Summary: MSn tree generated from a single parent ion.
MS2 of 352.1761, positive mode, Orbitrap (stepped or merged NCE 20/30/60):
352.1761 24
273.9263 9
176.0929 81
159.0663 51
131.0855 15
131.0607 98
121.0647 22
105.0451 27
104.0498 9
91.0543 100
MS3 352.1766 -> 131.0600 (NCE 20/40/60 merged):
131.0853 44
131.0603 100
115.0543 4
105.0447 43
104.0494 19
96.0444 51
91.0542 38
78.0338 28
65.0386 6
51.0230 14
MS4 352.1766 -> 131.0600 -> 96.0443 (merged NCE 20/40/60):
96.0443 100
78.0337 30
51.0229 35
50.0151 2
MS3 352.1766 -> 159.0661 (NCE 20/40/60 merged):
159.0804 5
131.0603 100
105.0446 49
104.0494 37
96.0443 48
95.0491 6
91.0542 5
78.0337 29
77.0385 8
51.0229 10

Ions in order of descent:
C19H22N5O2+ -(C11H15NO2)-> C8H7N4+
ADDUCT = [M+H]+
FORMULA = C19H21N5O2
SMILES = CC(O)(CCc1ccccc1)C(=O)NCc1nc(-c2ccccn2)n[nH]1
